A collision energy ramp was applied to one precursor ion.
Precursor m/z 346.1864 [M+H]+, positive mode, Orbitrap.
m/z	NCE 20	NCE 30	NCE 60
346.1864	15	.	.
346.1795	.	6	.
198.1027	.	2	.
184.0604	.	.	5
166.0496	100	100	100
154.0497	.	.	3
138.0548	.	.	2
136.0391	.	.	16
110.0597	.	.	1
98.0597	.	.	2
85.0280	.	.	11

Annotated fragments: 166.0496 C8H8NO3+; 136.0391 C7H6NO2+. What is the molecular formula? C17H23N5O3. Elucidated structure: CCc1nc(C2CCN(C(=O)c3ccc(OC)nc3OC)CC2)n[nH]1. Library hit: 3-[4-(5-ETHYL-4H-1,2,4-TRIAZOL-3-YL)PIPERIDINE-1-CARBONYL]-2,6-DIMETHOXYPYRIDINE.
